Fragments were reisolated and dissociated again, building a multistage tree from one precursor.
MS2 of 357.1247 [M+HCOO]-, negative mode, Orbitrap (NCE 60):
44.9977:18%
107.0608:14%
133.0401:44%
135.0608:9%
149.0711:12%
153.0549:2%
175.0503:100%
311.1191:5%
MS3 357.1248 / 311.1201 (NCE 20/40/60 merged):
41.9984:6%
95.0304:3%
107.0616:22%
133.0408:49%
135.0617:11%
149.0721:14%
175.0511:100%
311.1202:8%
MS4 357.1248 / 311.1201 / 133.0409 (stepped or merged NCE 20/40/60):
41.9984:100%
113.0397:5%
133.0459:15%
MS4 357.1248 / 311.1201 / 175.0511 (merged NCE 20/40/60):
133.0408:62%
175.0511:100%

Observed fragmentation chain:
C19H18FN2O4-, minus CH2O2 gives C18H16FN2O2-, minus C11H11FO gives C7H5N2O-
C19H18FN2O4-, minus CH2O2 gives C18H16FN2O2-, minus C9H9F gives C9H7N2O2-
Formula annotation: C18H17FN2O2. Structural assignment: CC(=O)Nc1cccc(NC(=O)C2(c3ccc(F)cc3)CC2)c1.
